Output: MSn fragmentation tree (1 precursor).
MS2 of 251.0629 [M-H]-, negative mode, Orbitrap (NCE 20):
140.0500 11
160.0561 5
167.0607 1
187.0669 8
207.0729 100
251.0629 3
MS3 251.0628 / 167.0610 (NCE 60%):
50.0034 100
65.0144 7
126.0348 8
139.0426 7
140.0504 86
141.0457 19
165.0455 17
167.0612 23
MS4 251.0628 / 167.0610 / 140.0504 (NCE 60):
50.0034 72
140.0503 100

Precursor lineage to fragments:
C12H9F2N2O2-, minus CH2F2O2 gives C11H7N2-, minus CHN gives C10H6N-
FORMULA: C12H10F2N2O2
SMILES: Cc1ccccc1-n1ncc(C(=O)O)c1C(F)F
